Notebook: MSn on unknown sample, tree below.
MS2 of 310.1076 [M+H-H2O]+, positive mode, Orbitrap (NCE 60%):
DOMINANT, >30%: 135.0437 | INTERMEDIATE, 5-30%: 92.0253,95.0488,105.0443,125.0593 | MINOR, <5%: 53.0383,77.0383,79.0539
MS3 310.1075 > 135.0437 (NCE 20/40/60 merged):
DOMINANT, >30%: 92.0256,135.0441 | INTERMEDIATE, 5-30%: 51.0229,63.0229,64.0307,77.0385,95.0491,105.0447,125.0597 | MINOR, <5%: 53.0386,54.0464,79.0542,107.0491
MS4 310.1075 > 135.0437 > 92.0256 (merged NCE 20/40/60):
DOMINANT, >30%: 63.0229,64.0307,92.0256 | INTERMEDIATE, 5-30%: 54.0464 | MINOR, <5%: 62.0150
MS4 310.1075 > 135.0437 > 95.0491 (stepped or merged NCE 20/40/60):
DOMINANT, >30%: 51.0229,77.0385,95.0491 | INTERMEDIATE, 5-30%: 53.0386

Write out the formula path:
C18H16NO4+ -(C10H9NO2)-> C8H7O2+ -(C2H3O)-> C6H4O+
C18H16NO4+ -(C10H9NO2)-> C8H7O2+ -(C2O)-> C6H7O+
- Empirical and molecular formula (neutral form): C18H17NO5
- Canonical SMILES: COc1ccc(C(=O)NCC(O)(c2ccoc2)c2ccco2)cc1
